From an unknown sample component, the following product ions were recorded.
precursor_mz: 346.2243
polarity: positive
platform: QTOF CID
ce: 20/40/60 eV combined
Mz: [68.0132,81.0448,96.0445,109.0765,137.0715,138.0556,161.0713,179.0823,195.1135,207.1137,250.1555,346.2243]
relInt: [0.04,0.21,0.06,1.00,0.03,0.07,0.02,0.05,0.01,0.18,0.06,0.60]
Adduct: [M+H]+
Formula: C18H27N5O2
Groups: amide; tertiary amine; imidazole
Smiles: CCc1noc(C)c1C(=O)N1CCCN(Cc2nccn2CC)CC1
